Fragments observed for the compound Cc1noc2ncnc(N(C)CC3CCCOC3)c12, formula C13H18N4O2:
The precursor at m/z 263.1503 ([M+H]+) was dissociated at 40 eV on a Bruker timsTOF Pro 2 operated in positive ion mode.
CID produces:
163.0620  100 (C7H7N4O+), 177.0779  97 (C8H9N4O+), 138.0666  80, 165.0773  75 (C7H9N4O+), 109.0402  50, 176.0820  47 (C9H10N3O+), 150.0669  37, 107.0245  33, 162.0672  32 (C8H8N3O+), 136.0509  22 (C6H6N3O+), 147.0670  21 (C7H7N4+), 79.0544  19 (C6H7+), 179.0933  19 (C8H11N4O+), 175.0743  18, 151.0652  16, 122.0716  15
Ion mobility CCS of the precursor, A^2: 158.1
